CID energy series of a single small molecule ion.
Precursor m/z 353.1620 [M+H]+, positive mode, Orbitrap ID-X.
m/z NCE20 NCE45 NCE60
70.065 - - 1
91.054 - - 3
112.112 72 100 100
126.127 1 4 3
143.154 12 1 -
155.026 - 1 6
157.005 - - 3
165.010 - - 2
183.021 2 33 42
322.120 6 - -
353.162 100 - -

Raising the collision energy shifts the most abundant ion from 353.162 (C18H26ClN2O3+) to 112.112 (C7H14N+).
Major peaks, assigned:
183.021 C9H8ClO2+, 143.154 C8H19N2+, 112.112 C7H14N+
Chemical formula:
C18H25ClN2O3
SMILES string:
CNCCC1CCN(C(=O)Cc2cc(Cl)c3c(c2)OCCO3)CC1
